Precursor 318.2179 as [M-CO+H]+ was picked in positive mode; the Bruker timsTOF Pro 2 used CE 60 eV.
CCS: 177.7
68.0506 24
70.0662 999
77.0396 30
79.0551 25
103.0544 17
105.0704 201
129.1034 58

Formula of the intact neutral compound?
C19H27N3O3
Annotate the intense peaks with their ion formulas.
129.1034 C6H13N2O+; 105.0704 C8H9+; 77.0396 C6H5+; 70.0662 C4H8N+
Predicted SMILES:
COc1ccc(C2(NC(=O)NC3CCCCNC3=O)CCCC2)cc1
